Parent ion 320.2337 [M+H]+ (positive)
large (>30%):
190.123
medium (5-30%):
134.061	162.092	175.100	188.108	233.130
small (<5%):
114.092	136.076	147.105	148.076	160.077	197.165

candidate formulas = C18H29N3O2 (+1.4 ppm), C13H30ClN7 (+4.1 ppm), C14H25N9 (+9.8 ppm); 11 CHNOPSFCl formulas within 10 ppm
formula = C18H29N3O2
fragments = 233.130 C13H17N2O2+, 190.123 C12H16NO+, 188.108 C12H14NO+, 175.100 C11H13NO+, 162.092 C10H12NO+
rdbe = 6
smiles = C(C)N(CCC)C(=O)NC1CCCN(c2cccc(OC)c2)C1
instrument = Bruker timsTOF Pro 2
collision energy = 40 eV
ccs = 187.3
